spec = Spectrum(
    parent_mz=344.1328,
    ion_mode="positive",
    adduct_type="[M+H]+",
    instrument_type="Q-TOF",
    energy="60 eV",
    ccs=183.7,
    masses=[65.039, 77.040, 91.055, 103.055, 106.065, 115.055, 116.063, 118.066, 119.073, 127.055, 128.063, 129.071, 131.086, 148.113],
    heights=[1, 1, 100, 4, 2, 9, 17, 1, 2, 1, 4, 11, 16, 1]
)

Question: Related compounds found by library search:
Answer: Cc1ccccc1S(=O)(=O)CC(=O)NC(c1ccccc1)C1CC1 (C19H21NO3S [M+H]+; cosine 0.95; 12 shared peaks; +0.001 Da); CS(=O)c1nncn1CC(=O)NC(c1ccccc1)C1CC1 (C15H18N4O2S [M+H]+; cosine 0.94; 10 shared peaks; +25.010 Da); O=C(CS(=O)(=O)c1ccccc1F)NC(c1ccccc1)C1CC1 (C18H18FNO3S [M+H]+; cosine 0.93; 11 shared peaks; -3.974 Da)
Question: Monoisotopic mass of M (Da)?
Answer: 343.1242
Question: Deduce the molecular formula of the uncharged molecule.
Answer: C19H21NO3S
Question: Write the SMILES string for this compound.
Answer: Cc1cccc(S(=O)(=O)CC(=O)NC(c2ccccc2)C2CC2)c1
